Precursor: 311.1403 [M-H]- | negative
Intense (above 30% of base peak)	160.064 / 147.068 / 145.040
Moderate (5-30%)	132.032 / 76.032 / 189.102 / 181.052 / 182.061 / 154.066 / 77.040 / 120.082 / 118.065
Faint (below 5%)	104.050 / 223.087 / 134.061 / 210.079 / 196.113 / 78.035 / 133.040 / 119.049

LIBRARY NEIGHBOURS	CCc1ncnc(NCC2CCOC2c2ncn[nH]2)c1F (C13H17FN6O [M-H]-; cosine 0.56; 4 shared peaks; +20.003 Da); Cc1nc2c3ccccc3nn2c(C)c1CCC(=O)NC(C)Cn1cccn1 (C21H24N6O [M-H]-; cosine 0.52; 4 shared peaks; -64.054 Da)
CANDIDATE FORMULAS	C10H22ClFN6O2 (-0.3 ppm), C18H20N2O3 (+0.6 ppm), C8H18F2N8O3 (+1.9 ppm), C11H26ClN4O2P (-2.0 ppm), C16H17FN6 (-7.4 ppm); 38 CHNOPSFCl formulas within 10 ppm
FORMULA	C18H20N2O3
FRAGMENTS	160.064 C9H8N2O-; 147.068 C9H9NO-; 76.032 C6H4-
SMILES	CCC(c1ccncc1)N(CC)C(=O)c1cccc(C(=O)O)c1
INSTRUMENT	Bruker timsTOF Pro 2
COLLISION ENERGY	40 eV
CCS	178.9
